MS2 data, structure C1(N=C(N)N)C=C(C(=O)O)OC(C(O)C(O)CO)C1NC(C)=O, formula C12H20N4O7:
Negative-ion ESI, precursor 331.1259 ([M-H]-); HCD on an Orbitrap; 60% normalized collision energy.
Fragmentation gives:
m=41.0029 h=306
m=41.0141 h=226
m=41.9981 h=685
m=58.0294 h=1000
m=59.0134 h=502
m=81.0340 h=267
m=82.0293 h=195
m=84.0451 h=239
m=94.0407 h=392
m=96.0451 h=835
m=98.0607 h=465
m=108.0451 h=708
m=110.0608 h=298
m=120.0450 h=252
m=126.0557 h=306
m=138.0555 h=200
